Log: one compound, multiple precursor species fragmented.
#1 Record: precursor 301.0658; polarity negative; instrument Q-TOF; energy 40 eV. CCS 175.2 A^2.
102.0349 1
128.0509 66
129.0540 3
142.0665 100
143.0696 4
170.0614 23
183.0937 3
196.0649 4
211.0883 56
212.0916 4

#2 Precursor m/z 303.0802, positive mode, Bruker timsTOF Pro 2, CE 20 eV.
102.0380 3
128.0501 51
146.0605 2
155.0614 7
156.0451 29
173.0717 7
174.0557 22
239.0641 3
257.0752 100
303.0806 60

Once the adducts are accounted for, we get 302.0731 from 301.0658 as [M-H]-, 302.0729 from 303.0802 as [M+H]+.
FORMULA: C15H14N2O3S
FRAGMENTS: from the [M+H]+ precursor, 257.0752 C14H13N2OS+; 173.0717 C10H9N2O+; 156.0451 C10H6NO+; 155.0614 C10H7N2+; 128.0501 C9H6N+
SMILES: O=C(NC1(C(=O)O)CCSC1)c1nccc2ccccc12
